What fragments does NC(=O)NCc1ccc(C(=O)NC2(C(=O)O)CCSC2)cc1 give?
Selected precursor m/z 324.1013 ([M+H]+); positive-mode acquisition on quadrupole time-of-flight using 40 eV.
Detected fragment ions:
- +++, 30-100%: 177.0664 160.0404 132.0450
- ++, 5-30%: 89.0389
- +, 0-5%: 104.0504 134.0614 106.0656
